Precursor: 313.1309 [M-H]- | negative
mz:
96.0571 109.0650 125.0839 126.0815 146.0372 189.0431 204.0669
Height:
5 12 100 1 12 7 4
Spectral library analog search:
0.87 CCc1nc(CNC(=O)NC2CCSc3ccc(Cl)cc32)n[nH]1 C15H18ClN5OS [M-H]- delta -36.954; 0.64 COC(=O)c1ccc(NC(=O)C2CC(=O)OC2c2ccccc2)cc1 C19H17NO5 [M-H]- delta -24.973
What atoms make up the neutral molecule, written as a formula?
C16H18N4O3
Assigned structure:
CCc1nc(CNC(=O)Cc2coc3cc(OC)ccc23)n[nH]1
MS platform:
Bruker timsTOF Pro 2
Which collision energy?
40 eV
Collision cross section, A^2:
182.0
